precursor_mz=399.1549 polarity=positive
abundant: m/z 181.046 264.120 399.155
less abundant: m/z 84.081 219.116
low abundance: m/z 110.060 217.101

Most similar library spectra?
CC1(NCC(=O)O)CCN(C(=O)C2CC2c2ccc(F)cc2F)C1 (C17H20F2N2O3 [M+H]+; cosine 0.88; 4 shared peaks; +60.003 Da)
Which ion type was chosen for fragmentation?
[M+H]+
Formula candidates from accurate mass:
C19H24F2N2O3S (+0.1 ppm), C15H28Cl2N4O4 (-2.9 ppm), C9H25F3N8O2S2 (-4.5 ppm), C18H29ClF2O3S (-4.5 ppm); 71 CHNOPSFCl formulas within 5 ppm
Elemental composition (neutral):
C19H24F2N2O3S
Top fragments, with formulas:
264.120 C15H16F2NO+; 219.116 C9H19N2O2S+; 181.046 C10H7F2O+; 110.060 C6H8NO+; 84.081 C5H10N+
IHD?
8
Annotation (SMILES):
c1(F)cccc(F)c1C1CC1C(=O)N1CCC(N2CCS(=O)(=O)CC2)CC1
Which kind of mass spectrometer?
Orbitrap ID-X
Energy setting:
20% (normalized)
